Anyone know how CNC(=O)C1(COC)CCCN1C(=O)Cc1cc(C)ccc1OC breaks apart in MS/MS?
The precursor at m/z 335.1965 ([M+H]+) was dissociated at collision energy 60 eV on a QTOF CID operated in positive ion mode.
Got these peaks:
High (> 30 %): 82.0651 [C5H8N+] / 105.0701 [C8H9+] / 114.0916 [C6H12NO+] | Mid (5–30 %): 67.0419 [C4H5N+] / 77.0386 [C6H5+] / 79.0546 [C6H7+] / 85.0641 [C5H9O+] / 103.0537 [C8H7+] / 135.0810 [C9H11O+] | Low (≤ 5 %): 84.0814 [C5H10N+] / 86.0600 [C4H8NO+] / 107.0849 [C8H11+] / 110.0612 [C6H8NO+] / 135.0772
